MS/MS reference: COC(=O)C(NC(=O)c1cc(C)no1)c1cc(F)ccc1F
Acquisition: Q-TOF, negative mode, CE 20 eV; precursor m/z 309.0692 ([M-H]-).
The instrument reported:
277.0439:100%(C13H7F2N2O3-) 211.0082:55%(C9H3F2NO3-) 233.0538:22%(C12H7F2N2O-) 226.0326:15%(C10H6F2NO3-) 250.0316:14%(C12H6F2NO3-) 226.0269:7% 206.0410:6% 138.0161:6%(C7H2F2N-) 226.0372:5% 120.0317:4% 113.0196:4%(C6H3F2-) 309.0662:3%(C14H11F2N2O4-) 213.0481:3% 218.0281:3% 167.0200:2%(C8H3F2NO-) 150.0384:2% 120.0346:2%
CCS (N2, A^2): 171.4
